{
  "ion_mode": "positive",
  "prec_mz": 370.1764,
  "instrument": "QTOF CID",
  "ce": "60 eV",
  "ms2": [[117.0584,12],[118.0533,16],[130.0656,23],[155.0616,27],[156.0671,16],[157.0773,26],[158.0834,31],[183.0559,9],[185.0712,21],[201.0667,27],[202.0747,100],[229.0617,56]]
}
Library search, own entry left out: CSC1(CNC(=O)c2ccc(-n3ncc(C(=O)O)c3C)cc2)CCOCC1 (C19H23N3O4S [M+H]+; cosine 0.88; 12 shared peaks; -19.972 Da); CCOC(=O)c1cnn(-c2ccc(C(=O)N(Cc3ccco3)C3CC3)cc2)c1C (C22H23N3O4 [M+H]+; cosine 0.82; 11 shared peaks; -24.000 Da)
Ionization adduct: [M+H]+
MONOISOTOPIC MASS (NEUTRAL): 369.1689
Empirical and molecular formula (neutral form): C20H23N3O4
MS2 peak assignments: 229.0617 C12H9N2O3+, 202.0747 C11H10N2O2+, 201.0667 C11H9N2O2+, 157.0773 C10H9N2+, 155.0616 C10H7N2+
Rings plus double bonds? 11
Resolved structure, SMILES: Cc1c(C(=O)O)cnn1-c1ccc(C(=O)NC2C3CCOC3C2(C)C)cc1
